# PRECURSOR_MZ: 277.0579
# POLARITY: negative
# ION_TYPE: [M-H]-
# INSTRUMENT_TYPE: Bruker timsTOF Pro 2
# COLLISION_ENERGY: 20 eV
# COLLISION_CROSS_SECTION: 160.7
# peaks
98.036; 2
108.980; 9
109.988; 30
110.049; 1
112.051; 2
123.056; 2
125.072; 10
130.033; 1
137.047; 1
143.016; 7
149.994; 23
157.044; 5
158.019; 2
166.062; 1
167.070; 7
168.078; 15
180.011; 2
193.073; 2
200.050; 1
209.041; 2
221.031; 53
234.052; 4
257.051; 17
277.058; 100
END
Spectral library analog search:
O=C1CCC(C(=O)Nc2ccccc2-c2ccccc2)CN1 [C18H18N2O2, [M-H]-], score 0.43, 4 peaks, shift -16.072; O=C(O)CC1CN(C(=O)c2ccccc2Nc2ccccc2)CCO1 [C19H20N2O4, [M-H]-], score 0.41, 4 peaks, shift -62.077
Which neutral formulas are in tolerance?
C9H12F2N4O2S (+1.0 ppm), C8H16F2O6S (+5.8 ppm), C10H13F2N2O3P (+7.2 ppm); 42 CHNOPSFCl formulas within 10 ppm
What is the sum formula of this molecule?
C9H12F2N4O2S
Ion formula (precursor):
C9H11F2N4O2S-
Which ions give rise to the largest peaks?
257.051 C9H10FN4O2S-; 221.031 C6H7F2N4OS-; 149.994 C3H2F2N3S-; 125.072 C6H9N2O-
What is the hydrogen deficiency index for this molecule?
5
Anyone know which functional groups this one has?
alcohol; urea
In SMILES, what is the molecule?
CCC1(O)CN(C(=O)Nc2nnc(C(F)F)s2)C1
Name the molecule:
N-[5-(difluoromethyl)-1,3,4-thiadiazol-2-yl]-3-ethyl-3-hydroxyazetidine-1-carboxamide
